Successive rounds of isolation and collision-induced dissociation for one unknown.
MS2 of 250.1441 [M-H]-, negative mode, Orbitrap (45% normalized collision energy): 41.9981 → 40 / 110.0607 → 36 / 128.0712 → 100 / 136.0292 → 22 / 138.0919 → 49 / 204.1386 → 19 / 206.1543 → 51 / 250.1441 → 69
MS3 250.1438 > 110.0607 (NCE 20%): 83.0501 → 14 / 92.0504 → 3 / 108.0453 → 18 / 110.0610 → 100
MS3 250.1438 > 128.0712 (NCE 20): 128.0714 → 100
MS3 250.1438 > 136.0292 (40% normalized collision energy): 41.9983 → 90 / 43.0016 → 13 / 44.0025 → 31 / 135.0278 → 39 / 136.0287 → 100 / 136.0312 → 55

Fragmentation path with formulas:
C14H20NO3- -(C8H12O2)-> C6H8NO-
C14H20NO3- -(C8H10O)-> C6H10NO2-
Best-fit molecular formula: C14H21NO3
Please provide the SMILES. O=C(NC1(C(=O)O)CCCC1)C1CC12CCCC2
